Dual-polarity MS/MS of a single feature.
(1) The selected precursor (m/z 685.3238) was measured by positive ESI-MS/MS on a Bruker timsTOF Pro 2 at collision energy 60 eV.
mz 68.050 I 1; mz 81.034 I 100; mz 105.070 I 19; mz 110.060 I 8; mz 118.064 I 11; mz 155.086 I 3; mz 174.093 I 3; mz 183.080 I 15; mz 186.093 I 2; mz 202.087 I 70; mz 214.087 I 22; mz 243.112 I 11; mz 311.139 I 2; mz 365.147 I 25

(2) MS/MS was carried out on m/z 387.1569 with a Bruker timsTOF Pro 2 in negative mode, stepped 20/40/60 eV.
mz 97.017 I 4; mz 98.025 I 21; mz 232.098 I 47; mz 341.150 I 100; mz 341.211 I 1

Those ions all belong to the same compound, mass 342.1583 from 685.3238 as [2M+H]+; 342.1587 from 387.1569 as [M+HCOO]-.
Formula: C19H22N2O4
Fragments: from the [2M+H]+ precursor, 214.087 C13H12NO2+, 202.087 C12H12NO2+, 118.064 C8H8N+, 105.070 C8H9+, 81.034 C5H5O+
Name: 1-[(furan-2-yl)methyl]-N-{[2-(methoxymethyl)phenyl]methyl}-5-oxopyrrolidine-3-carboxamide
Smiles: COCc1ccccc1CNC(=O)C1CC(=O)N(Cc2ccco2)C1
